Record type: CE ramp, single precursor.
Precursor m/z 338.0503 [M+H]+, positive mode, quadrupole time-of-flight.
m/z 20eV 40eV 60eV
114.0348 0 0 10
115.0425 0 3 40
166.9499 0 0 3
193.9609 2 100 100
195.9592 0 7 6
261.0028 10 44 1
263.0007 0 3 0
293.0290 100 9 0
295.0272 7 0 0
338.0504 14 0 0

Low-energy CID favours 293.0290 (C13H14BrN2O+), whereas high-energy CID favours 193.9609 (C8H5BrN+).
{"fragments": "293.0290 C13H14BrN2O+; 261.0028 C12H10BrN2+; 193.9609 C8H5BrN+; 115.0425 C8H5N+", "formula": "C14H16BrN3O2", "smiles": "COC1CC(C(N)=O)N(Cc2cc(C#N)ccc2Br)C1", "name": "(2S,4S)-1-[(2-bromo-5-cyanophenyl)methyl]-4-methoxypyrrolidine-2-carboxamide"}
